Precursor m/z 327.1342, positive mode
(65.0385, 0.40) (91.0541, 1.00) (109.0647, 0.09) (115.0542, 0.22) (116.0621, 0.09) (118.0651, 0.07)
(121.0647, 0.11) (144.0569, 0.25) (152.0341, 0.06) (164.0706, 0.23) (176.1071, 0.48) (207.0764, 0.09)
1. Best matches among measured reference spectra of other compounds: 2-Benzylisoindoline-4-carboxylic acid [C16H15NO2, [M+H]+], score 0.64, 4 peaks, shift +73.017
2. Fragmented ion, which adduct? [M+H]+
3. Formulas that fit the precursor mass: C18H18N2O4 (+0.8 ppm), C15H19FN2O5 (-2.7 ppm), C15H22ClF3O2 (+2.7 ppm), C16H23O5P (-4.3 ppm); 26 CHNOPSFCl formulas within 5 ppm
4. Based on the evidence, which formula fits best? C18H18N2O4
5. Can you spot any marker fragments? 91.0541 = benzyl/tropylium
6. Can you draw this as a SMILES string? COc1ccccc1CN(C(=O)c1cncc(C(=O)O)c1)C1CC1
7. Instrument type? Orbitrap ID-X, MSn scans merged into one pseudo-MS2
8. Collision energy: merged NCE 20/30/40/60
